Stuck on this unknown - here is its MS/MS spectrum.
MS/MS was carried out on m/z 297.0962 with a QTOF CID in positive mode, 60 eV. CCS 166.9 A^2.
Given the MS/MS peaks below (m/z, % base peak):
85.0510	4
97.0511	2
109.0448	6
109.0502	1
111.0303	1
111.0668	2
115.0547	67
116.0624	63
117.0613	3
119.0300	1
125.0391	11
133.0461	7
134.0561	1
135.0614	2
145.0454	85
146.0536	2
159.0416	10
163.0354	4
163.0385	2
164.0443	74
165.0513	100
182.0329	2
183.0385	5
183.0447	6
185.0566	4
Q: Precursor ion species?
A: [M+H]+
Q: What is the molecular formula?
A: C13H11F3N4O
Q: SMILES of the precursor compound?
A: O=C(Nc1nnc[nH]1)C1(c2cccc(C(F)(F)F)c2)CC1
